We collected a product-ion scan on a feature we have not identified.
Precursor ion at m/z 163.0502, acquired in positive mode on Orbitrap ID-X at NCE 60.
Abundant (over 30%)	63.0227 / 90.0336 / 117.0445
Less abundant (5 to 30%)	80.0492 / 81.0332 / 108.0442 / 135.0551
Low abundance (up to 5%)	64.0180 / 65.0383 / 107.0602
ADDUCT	[M+H]+
FORMULA	C8H6N2O2
GROUPS	carboxylic acid, pyrimidine
SMILES	O=C(O)c1cc2cccn2cn1
